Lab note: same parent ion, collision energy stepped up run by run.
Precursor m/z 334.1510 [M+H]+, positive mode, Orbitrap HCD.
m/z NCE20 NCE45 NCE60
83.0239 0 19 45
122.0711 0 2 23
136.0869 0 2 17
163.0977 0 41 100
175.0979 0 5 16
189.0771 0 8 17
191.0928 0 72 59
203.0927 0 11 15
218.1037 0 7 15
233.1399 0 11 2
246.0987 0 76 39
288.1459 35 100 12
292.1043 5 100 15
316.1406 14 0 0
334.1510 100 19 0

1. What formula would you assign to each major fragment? 316.1406 C15H18N5O3+; 292.1043 C12H14N5O4+; 288.1459 C14H18N5O2+; 246.0987 C11H12N5O2+; 218.1037 C10H12N5O+
2. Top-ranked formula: C15H19N5O4
3. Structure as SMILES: Cc1c(C)n2c3c(=O)n(CC(=O)O)c(=O)n(C)c3nc2n1C(C)C
